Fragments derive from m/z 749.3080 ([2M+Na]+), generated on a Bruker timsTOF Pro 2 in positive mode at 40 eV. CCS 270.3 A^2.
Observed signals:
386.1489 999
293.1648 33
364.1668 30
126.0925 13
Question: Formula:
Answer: C21H21N3O3
Question: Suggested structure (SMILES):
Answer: c1cccc(Oc2cccc(-c3noc(C(=O)N4CCC(C)CC4)n3)c2)c1
